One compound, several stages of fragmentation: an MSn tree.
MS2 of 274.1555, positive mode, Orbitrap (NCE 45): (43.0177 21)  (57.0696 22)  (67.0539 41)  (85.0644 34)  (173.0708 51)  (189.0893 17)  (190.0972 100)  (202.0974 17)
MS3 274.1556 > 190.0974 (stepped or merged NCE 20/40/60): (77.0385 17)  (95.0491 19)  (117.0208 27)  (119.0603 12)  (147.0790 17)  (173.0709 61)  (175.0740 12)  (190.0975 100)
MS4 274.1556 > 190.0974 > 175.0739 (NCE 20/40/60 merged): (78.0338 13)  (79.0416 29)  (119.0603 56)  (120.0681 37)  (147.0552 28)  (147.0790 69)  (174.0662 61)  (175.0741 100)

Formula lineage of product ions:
C15H20N3O2+ -(C5H8O)-> C10H12N3O+ -(CH3)-> C9H9N3O+
ADDUCT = [M+H]+
FORMULA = C15H19N3O2
SMILES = COc1ccc2nc(NCC3CCCO3)c(C)nc2c1
